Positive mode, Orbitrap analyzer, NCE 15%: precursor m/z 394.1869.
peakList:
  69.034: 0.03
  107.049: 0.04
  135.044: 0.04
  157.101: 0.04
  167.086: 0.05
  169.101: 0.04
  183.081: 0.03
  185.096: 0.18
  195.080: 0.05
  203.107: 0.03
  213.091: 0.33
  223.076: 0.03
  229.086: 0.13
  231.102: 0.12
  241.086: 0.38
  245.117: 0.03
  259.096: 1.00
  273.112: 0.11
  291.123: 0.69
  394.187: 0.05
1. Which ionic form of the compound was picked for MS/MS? [M+NH4]+
2. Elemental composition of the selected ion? C20H28NO7+
3. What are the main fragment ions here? 291.123 C16H19O5+; 259.096 C15H15O4+; 241.086 C15H13O3+; 213.091 C14H13O2+; 185.096 C13H13O+
4. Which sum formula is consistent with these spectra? C20H24O7
5. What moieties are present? ester, lactone, aldehyde, alcohol, methoxy
6. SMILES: C=C(C)C(=O)OC1C(C=O)=CCCC(CO)=CC2OC(=O)C(=C)C2C1OC
